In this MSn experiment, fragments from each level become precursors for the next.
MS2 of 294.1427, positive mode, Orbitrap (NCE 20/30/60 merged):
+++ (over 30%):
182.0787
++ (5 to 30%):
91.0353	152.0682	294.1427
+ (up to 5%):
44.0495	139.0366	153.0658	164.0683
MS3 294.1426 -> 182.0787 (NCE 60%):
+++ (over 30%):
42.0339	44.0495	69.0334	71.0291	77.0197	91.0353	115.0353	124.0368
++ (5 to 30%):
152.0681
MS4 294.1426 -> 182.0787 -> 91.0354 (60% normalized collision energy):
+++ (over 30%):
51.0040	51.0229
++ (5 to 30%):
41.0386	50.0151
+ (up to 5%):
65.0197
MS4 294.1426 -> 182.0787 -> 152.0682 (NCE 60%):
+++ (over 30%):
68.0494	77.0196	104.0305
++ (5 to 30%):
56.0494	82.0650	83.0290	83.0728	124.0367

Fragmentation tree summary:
C12H19F3N3O2+ -(C5H8N2O)-> C7H11F3NO+ -(C3H6FNO)-> C4H5F2+
C12H19F3N3O2+ -(C5H8N2O)-> C7H11F3NO+ -(CH2O)-> C6H9F3N+
1. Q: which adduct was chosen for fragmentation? [M+H]+
2. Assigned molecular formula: C12H18F3N3O2
3. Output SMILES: CCCc1nc(CN2CCCC(O)(C(F)(F)F)C2)no1
